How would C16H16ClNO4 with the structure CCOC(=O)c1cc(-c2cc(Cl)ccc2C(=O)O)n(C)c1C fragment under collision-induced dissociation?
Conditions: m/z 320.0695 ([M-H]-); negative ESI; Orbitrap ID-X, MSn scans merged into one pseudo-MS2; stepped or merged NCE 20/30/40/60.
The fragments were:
78.0349 (3), 189.0349 (21), 217.0298 (26), 240.1026 (7, C15H14NO2-), 261.0557 (6, C14H12ClNO2-), 276.0795 (100, C15H15ClNO2-), 320.0699 (40, C16H15ClNO4-)
